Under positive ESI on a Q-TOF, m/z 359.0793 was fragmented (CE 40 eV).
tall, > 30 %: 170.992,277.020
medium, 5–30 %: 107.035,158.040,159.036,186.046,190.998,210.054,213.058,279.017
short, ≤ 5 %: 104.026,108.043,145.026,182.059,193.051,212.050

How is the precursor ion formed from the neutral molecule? [M+H]+
Which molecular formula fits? C14H13F3N4O2S
Major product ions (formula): 277.020 C11H6FN4O2S+, 190.998 C7H5F2O2S+, 170.992 C7H4FO2S+, 145.026 C7H4F3+, 107.035 C4H3N4+
Predicted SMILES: CC(C)n1cc(C#N)c(NS(=O)(=O)c2ccccc2C(F)(F)F)n1
